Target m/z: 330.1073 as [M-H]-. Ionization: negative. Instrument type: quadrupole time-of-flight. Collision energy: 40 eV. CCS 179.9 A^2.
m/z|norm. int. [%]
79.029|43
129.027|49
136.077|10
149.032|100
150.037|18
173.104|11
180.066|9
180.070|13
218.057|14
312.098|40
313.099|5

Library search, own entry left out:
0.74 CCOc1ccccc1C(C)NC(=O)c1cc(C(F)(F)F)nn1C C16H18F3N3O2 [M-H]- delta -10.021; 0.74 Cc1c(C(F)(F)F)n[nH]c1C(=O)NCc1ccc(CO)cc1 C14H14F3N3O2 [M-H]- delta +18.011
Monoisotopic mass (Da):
331.1144
What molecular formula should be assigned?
C14H16F3N3O3
Interpreted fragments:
149.032 C5H4F3N2-, 129.027 C5H3F2N2-, 79.029 C4H3N2-
Structure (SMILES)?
Cc1c(C(F)(F)F)n[nH]c1C(=O)NC1CC2CC(C(=O)O)CC21
